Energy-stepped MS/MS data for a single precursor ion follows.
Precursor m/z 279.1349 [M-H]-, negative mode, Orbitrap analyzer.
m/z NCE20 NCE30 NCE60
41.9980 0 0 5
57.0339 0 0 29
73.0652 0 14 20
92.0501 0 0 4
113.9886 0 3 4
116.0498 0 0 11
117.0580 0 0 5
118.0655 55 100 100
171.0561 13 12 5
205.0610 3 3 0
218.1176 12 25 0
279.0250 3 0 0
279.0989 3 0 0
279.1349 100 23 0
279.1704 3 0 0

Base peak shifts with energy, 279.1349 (C14H19N2O4-) first, then 118.0655 (C8H8N-) at the top of the ramp.
{"fragments": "218.1176 C13H16NO2-, 171.0561 C10H7N2O-, 118.0655 C8H8N-, 116.0498 C8H6N-, 73.0652 C4H9O-, 57.0339 C3H5O-", "formula": "C14H20N2O4", "smiles": "c1cc(NC(=O)OC(C)(C)C)ccc1C(N)CC(=O)O"}
